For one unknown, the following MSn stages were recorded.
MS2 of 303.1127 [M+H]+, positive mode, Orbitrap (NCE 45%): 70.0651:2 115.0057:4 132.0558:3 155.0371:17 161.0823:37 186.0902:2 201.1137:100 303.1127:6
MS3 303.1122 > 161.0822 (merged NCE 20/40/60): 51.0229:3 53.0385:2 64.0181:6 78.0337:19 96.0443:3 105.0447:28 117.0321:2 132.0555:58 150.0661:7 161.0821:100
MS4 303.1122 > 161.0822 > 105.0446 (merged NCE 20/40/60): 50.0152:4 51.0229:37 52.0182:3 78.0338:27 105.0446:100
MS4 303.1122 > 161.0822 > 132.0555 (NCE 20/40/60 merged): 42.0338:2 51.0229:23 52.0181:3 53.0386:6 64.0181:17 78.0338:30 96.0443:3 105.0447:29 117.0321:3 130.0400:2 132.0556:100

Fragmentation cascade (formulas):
C14H16ClN6+ -(C6H7ClN2)-> C8H9N4+ -(C2H4N2)-> C6H5N2+
C14H16ClN6+ -(C6H7ClN2)-> C8H9N4+ -(CH3N)-> C7H6N3+
1. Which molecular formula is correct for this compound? C14H15ClN6
2. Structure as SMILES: Cn1ccc2c(N3CC(Cn4cc(Cl)cn4)C3)ncnc21
